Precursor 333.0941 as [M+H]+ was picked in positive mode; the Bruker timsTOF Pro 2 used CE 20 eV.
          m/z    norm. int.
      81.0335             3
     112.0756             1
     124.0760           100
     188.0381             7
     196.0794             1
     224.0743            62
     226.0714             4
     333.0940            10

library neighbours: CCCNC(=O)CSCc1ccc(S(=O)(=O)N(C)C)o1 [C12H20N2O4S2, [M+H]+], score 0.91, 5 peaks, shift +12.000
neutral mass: 332.0864
candidate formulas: C13H20N2O4S2 (+1.1 ppm), C11H21ClO9 (-1.8 ppm), C16H16F4OS (+3.1 ppm), C12H17ClN4O5 (-5.8 ppm), C9H16N8O2S2 (+9.2 ppm); 88 CHNOPSFCl formulas within 10 ppm
formula: C13H20N2O4S2
fragments: 224.0743 C11H14NO2S+, 188.0381 C7H10NO3S+, 81.0335 C5H5O+
groups: lactam; sulfonamide; thioether; furan
smiles: CN(C)S(=O)(=O)c1ccc(CSC2CCCCNC2=O)o1
